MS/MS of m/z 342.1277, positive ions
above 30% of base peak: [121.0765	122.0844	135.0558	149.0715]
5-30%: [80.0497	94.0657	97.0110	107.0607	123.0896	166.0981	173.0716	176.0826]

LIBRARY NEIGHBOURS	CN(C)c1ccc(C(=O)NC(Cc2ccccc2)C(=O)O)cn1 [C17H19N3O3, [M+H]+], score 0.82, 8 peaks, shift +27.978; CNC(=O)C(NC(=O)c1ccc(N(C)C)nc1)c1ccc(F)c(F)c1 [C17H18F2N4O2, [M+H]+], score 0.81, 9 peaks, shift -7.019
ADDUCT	[M+H]+
FORMULA	C18H19N3O2S
PRECURSOR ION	C18H20N3O2S+
FRAGMENTS	149.0715 C8H9N2O+, 135.0558 C7H7N2O+, 122.0844 C7H10N2+, 121.0765 C7H9N2+, 107.0607 C6H7N2+, 97.0110 C5H5S+, 94.0657 C6H8N+, 80.0497 C5H6N+
RDBE	11
SMILES	o1cccc1CN(Cc1cccs1)C(=O)c1ccc(N(C)C)nc1
INSTRUMENT	Bruker timsTOF Pro 2
COLLISION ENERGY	60 eV
CCS	183.4
